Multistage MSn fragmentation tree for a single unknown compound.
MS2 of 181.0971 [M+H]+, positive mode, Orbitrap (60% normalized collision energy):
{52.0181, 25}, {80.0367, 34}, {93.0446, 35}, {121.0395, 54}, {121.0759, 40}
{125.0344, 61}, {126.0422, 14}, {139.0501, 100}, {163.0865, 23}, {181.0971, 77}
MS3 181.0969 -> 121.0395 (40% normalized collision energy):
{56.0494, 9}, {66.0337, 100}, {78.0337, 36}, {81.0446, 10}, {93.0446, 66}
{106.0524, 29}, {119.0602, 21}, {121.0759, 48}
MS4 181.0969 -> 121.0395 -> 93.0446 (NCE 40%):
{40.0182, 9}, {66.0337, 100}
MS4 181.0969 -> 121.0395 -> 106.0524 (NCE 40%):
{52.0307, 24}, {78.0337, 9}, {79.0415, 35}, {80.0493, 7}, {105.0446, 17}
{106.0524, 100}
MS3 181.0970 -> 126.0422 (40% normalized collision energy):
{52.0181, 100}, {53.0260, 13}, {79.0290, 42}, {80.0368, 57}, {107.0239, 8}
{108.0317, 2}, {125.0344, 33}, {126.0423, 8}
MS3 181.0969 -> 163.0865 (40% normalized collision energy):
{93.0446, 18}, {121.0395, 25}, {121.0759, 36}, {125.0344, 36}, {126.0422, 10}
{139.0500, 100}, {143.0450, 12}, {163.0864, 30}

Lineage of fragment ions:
C9H13N2O2+ -(C3H8O)-> C6H5N2O+ -(CO)-> C5H5N2+
C9H13N2O2+ -(C4H7)-> C5H6N2O2+
C9H13N2O2+ -(H2O)-> C9H11N2O+
FORMULA	C9H12N2O2
SMILES	CC1CCc2nc(C(=O)O)cn2C1
